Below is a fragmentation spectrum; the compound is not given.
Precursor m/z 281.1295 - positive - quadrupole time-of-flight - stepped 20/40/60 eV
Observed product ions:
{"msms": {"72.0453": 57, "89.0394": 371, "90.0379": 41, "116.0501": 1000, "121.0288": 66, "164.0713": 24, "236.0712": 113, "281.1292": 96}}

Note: [M+H]+ assumed; M = 281.1295 - 1.0073 = 280.1222 Da.
Against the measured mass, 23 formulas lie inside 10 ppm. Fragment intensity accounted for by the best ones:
C10H16N8S +1.3 ppm, 70%
C17H16N2O2 +3.7 ppm, 72%
C7H14F2N8O2 +5.2 ppm, 68%
C14H20N2O2S -8.3 ppm, 68%
Going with C17H16N2O2 here - most fragments fit it, +3.7 ppm off, RDBE 11.
The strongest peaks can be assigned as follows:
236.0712 C15H10NO2+, loss of dimethylamine or ethylamine (C2H7N)
121.0288 C7H5O2+, loss of C10H12N2
116.0501 C8H6N+, loss of C9H11NO2
89.0394 C7H5+, loss of C10H12N2O2
72.0453 C3H6NO+, loss of C14H11NO
Identified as CN(C)C(=O)c1ccccc1OCc1ccc(C#N)cc1 (molecular formula C17H16N2O2).
